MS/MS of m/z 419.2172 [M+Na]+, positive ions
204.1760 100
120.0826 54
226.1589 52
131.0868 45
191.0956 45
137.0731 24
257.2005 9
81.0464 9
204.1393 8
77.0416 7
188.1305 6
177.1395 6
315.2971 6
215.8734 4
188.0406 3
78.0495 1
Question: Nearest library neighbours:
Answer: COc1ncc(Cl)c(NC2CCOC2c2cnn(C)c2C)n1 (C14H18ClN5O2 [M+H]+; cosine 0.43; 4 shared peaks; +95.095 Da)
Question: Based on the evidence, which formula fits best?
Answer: C21H28N6O2
Question: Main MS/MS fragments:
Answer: 204.1760 C14H22N+; 191.0956 C9H11N4O+; 131.0868 C10H11+
Question: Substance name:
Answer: 1'-{1-[(5-methyl-1,2,4-oxadiazol-3-yl)methyl]-1H-1,2,3-triazole-4-carbonyl}spiro[adamantane-2,4'-piperidine]
Question: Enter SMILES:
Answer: Cc1nc(Cn2cc(C(=O)N3CCC4(CC3)C3CC5CC(C3)CC4C5)nn2)no1
Question: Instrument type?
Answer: Bruker timsTOF Pro 2
Question: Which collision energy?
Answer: 60 eV
Question: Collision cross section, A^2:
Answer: 216.1
